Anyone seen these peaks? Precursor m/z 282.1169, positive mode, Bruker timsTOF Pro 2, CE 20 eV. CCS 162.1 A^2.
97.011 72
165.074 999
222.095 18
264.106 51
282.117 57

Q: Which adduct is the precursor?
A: [M+H]+
Q: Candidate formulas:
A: C14H17ClFN3 (+0.4 ppm), C14H19NO3S (+3.8 ppm), C9H20ClN5OS (+6.8 ppm), C11H17F2NO5 (+7.6 ppm); 21 CHNOPSFCl formulas within 10 ppm
Q: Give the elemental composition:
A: C14H19NO3S
Q: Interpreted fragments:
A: 264.106 C14H18NO2S+, 165.074 C10H13S+, 97.011 C5H5S+
Q: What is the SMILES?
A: O=C(O)CCNC(=O)C1(c2cccs2)CCCCC1
